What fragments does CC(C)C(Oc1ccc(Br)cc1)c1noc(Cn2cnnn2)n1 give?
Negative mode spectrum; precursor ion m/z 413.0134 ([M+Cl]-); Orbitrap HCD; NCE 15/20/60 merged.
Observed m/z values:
41.998, Intensität 65 | 69.021, Intensität 10 | 377.037, Intensität 100
